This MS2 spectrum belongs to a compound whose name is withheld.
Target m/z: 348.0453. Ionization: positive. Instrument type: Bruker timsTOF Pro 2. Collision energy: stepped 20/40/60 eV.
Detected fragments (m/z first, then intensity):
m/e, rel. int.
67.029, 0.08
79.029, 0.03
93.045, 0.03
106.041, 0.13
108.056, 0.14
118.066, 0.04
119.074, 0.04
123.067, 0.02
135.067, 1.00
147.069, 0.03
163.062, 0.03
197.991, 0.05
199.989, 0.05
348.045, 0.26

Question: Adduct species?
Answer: [M+H]+
Question: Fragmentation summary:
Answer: 197.991 C8H9BrN+; 135.067 C6H7N4+; 118.066 C8H8N+; 108.056 C5H6N3+; 106.041 C5H4N3+
Question: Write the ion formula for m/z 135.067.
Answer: C6H7N4+
Question: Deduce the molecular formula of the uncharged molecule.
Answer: C14H14BrN5O
Question: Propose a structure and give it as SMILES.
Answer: Cc1cc(NC(=O)Cn2nc(C)c(C#N)c2N)ccc1Br
